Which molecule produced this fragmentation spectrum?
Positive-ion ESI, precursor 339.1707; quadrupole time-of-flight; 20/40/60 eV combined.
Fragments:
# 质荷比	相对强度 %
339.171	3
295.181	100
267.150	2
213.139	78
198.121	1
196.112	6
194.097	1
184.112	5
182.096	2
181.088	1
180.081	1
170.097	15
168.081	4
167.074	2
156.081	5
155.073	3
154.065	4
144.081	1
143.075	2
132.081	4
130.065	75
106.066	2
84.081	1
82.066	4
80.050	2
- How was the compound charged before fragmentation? [M+H]+
- Neutral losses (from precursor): CO2 (carbon dioxide) to 295.181
- What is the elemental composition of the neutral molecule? C20H22N2O3
- Any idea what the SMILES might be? O=C(O)C1(C(=O)N2CCC(c3ccnc4ccccc34)CC2)CCC1
